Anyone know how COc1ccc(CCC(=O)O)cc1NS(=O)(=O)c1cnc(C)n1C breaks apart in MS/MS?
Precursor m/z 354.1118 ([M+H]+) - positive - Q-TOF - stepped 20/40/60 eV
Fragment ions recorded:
354.112 100 C15H20N3O5S+
195.089 37
134.060 34 C8H8NO+
106.066 21 C7H8N+
180.066 18 C9H10NO3+
97.076 17 C5H9N2+
161.038 15
96.069 10 C5H8N2+
136.076 9 C8H10NO+
120.081 8 C8H10N+
336.101 7 C15H18N3O4S+
177.079 7 C10H11NO2+
Collision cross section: 172.6
